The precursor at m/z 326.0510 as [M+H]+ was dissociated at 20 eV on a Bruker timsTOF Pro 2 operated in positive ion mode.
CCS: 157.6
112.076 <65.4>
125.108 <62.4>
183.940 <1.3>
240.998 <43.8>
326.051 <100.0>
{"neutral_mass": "325.0426", "formula": "C13H16BrN3O2", "rdbe": "7", "smiles": "CN(CCN1CCCC1=O)C(=O)c1ncccc1Br", "name": "3-bromo-N-methyl-N-[2-(2-oxopyrrolidin-1-yl)ethyl]pyridine-2-carboxamide"}
